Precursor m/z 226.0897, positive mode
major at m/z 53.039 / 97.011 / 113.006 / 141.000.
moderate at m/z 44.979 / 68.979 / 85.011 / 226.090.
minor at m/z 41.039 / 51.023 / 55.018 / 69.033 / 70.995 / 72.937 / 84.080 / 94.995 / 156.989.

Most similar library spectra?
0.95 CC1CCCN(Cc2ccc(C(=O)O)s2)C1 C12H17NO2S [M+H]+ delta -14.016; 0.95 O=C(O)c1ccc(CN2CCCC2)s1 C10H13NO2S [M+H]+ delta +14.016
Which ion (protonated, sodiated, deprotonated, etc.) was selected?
[M+H]+
Candidate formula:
C11H15NO2S
Label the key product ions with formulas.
141.000 C6H5O2S+; 113.006 C5H5OS+; 97.011 C5H5S+; 85.011 C4H5S+; 84.080 C5H10N+; 53.039 C4H5+; 41.039 C3H5+
Losses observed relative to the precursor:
C5H11N (piperidine) to 141.000
Best-matching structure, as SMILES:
O=C(O)c1ccc(CN2CCCCC2)s1
Compound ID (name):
5-(piperidin-1-ylmethyl)thiophene-2-carboxylic acid
MS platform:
Orbitrap ID-X, MSn scans merged into one pseudo-MS2
Energy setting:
merged NCE 20/30/40/60
